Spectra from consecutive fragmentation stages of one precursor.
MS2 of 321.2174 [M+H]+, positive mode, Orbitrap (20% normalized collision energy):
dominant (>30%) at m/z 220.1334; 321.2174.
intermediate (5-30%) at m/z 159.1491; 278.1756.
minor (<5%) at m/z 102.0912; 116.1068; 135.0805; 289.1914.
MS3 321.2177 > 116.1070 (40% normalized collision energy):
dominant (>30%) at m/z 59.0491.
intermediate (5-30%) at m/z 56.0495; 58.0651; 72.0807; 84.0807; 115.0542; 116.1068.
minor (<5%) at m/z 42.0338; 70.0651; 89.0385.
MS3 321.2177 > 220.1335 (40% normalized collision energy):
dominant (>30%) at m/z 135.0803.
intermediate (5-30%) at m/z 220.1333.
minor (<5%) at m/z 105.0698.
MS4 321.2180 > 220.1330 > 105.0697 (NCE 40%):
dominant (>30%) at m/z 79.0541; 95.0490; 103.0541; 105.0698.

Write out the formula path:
C18H29N2O3+ -(C12H15NO2)-> C6H14NO+
C18H29N2O3+ -(C5H11NO)-> C13H18NO2+ -(C5H9NO2)-> C8H9+
- What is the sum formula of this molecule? C18H28N2O3
- What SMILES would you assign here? COCCN1CCCN(C(=O)C(C)c2cccc(OC)c2)CC1
- What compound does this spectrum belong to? 1-[4-(2-methoxyethyl)-1,4-diazepan-1-yl]-2-(3-methoxyphenyl)propan-1-one
